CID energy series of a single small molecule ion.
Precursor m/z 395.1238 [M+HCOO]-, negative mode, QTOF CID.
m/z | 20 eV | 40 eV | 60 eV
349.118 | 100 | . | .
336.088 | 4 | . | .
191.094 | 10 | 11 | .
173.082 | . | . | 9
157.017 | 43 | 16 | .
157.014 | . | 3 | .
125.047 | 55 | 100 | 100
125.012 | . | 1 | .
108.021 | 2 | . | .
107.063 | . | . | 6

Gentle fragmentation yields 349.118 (C15H18ClN6O2-) as the main ion, while stronger fragmentation makes 125.047 (C4H5N4O-) the main ion.
Fragments	349.118 C15H18ClN6O2-, 191.094 C9H11N4O-, 157.017 C6H6ClN2O-, 125.047 C4H5N4O-
Formula	C15H19ClN6O2
Smiles	Cn1cc(Cl)cc1C(=O)N1CCC(n2cnc(C(N)=O)c2N)CC1
